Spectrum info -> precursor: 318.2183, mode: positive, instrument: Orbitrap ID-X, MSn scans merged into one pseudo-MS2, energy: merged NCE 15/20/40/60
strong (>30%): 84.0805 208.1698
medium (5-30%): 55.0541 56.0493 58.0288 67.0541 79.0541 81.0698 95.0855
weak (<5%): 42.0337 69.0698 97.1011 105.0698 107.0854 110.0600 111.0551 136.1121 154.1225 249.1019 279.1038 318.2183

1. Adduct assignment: [M+H]+
2. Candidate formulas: C11H27N9S (0.0 ppm), C15H28FN3O3 (-1.4 ppm), C18H27N3O2 (+2.2 ppm), C17H32ClNO2 (-3.6 ppm); 7 CHNOPSFCl formulas within 5 ppm
3. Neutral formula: C18H27N3O2
4. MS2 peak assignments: 208.1698 C13H22NO+, 95.0855 C7H11+, 84.0805 C5H10N+, 81.0698 C6H9+, 79.0541 C6H7+, 67.0541 C5H7+, 56.0493 C3H6N+, 55.0541 C4H7+
5. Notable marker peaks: 84.0805 = tetrahydropyridinium (piperidine type)
6. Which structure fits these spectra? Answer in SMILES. C(=O)(CCC1CCCC1)N1CCC(Oc2ccc(C)nn2)CC1
